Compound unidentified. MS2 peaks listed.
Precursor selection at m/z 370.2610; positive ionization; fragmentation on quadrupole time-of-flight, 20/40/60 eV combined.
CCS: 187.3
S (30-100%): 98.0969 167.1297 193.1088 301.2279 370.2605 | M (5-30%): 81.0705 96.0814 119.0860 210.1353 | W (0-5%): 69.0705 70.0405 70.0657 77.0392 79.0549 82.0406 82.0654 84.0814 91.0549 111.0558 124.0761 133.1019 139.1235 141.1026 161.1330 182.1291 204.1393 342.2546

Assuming [M+H]+, what neutral mass results? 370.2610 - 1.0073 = 369.2537 Da.
19 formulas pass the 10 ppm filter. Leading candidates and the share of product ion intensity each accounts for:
C18H32FN5O2 -0.8 ppm, 100%
C21H31N5O +2.3 ppm, 100%
C21H39NS2 +3.6 ppm, 47%
C16H31F4N5 +5.9 ppm, 36%
C18H35N5OS -6.8 ppm, 88%
Parsimony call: C21H31N5O (+2.3 ppm, RDBE 9) beats C18H32FN5O2, which covers the fragments equally but needs more heteroatom kinds.
Fragment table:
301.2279 C19H29N2O+, loss of C2H3N3
193.1088 C9H13N4O+, loss of C12H19N
167.1297 C8H15N4+, loss of C13H17NO
119.0860 C9H11+, loss of C12H21N5O
98.0969 C6H12N+, loss of C15H20N4O
Confirmed: n1ccn(CC2CCCN(C(=O)NCC(C)(C)c3ccc(CC)cc3)C2)n1 (C21H31N5O).
Be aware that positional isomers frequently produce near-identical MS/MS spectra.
